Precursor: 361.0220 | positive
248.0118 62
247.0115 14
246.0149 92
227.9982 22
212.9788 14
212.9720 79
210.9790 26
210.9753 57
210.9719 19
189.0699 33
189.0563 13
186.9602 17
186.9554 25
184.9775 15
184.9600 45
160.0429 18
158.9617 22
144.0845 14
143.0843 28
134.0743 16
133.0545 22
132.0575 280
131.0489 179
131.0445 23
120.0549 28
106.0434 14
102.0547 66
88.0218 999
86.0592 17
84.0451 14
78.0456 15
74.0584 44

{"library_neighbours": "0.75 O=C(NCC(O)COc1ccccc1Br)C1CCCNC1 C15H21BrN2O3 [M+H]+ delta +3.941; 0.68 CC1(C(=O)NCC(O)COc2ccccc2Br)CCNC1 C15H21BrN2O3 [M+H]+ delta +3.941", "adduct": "[M+H]+", "formula": "C13H17BrN2O3S", "precursor_ion": "C13H18BrN2O3S+", "fragments": "210.9753 C9H8BrO+, 132.0575 C9H8O+, 131.0489 C9H7O+, 102.0547 C4H8NO2+, 88.0218 C3H6NS+", "name": "(4S)-N-[3-(2-bromophenoxy)-2-hydroxypropyl]-1,3-thiazolidine-4-carboxamide", "smiles": "O=C(NCC(O)COc1ccccc1Br)C1CSCN1", "instrument": "Bruker timsTOF Pro 2", "collision_energy": "40 eV", "ccs": "170.4"}
